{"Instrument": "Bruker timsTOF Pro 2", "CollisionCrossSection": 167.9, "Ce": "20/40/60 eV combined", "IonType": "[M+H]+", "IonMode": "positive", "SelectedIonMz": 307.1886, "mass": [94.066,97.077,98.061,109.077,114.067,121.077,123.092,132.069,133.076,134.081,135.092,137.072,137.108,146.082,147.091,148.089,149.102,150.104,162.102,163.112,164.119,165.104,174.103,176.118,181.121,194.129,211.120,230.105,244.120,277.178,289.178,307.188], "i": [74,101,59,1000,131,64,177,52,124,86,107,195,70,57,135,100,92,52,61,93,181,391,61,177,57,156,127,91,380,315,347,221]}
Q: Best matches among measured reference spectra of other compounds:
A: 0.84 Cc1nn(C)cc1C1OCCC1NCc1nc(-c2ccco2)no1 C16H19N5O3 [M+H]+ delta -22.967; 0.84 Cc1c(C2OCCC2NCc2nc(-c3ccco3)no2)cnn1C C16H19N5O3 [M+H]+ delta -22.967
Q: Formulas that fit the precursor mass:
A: C11H23FN6O3 (-0.8 ppm), C14H22N6O2 (+2.9 ppm), C14H30N2OS2 (+4.5 ppm), C16H28F2OS (-5.1 ppm), C11H23F5N4 (-9.7 ppm); 19 CHNOPSFCl formulas within 10 ppm
Q: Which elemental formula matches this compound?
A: C14H22N6O2
Q: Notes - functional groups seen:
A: secondary amine, pyrazole
Q: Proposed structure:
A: Cc1nn(C)cc1C1OCCC1NCc1nc(N(C)C)no1
